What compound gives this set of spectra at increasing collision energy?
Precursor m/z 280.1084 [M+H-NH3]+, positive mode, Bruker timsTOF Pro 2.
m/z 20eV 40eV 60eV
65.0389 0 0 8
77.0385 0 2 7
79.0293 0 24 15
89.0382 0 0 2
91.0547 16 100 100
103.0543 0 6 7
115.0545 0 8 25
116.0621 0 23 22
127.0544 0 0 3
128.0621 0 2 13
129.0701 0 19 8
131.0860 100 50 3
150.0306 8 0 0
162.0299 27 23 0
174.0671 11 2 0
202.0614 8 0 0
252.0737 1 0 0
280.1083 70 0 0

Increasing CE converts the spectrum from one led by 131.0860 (C10H11+) to one led by 91.0547 (C7H7+).
Question: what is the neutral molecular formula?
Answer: C16H16N4O2
Question: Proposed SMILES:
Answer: NC(=O)c1nccnc1C(=O)N1CCC(c2ccccc2)C1
Question: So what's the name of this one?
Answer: 3-(3-phenylpyrrolidine-1-carbonyl)pyrazine-2-carboxamide
